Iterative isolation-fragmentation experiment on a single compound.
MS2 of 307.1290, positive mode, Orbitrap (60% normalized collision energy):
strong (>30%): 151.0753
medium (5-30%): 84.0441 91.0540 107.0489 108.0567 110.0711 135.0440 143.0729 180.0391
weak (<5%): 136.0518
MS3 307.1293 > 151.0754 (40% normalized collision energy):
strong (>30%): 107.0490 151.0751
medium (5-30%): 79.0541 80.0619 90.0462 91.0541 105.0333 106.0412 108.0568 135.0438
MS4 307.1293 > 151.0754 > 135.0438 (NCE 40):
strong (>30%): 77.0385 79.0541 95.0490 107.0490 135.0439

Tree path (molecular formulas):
C15H19N2O5+ -(C6H8N2O3)-> C9H11O2+ -(CH4)-> C8H7O2+
Adduct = [M+H]+
Formula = C15H18N2O5
Smiles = COc1ccc(CC(=O)NC2CCC(=O)NC2=O)cc1OC
